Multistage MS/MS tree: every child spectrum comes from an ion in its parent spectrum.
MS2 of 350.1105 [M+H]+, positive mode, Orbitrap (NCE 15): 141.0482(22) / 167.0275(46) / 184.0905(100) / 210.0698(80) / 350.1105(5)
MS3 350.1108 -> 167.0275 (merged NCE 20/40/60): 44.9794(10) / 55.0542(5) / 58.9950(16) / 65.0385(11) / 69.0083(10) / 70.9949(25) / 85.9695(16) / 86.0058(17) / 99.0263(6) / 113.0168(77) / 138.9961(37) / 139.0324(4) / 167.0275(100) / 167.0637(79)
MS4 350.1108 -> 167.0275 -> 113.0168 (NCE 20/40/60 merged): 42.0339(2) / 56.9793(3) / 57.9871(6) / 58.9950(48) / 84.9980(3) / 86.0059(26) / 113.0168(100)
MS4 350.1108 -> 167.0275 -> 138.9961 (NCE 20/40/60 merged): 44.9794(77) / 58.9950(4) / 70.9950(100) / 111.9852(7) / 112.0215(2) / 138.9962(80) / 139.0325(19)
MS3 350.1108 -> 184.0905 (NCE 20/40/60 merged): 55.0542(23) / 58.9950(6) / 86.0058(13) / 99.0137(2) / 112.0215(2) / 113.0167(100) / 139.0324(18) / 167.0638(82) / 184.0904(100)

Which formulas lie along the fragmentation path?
C15H20N5OS2+ -(C8H13N3S)-> C7H7N2OS+ -(C3H2O)-> C4H5N2S+
C15H20N5OS2+ -(C8H13N3S)-> C7H7N2OS+ -(C2H4)-> C5H3N2OS+
C15H20N5OS2+ -(C7H6N2OS)-> C8H14N3S+
formula: C15H19N5OS2
smiles: N(C(=O)NC1CCN(c2nccs2)CC1)c1nc(C2CC2)cs1
